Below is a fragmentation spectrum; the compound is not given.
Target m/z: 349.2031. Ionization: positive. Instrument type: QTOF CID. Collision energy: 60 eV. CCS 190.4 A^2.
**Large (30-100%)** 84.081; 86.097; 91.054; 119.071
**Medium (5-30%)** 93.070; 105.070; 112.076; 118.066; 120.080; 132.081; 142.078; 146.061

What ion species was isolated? [M+H]+
Best-fit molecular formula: C21H24N4O
Elucidated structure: CN(C(=O)NCc1ccc(Cn2cnc3ccccc32)cc1)C1CCC1
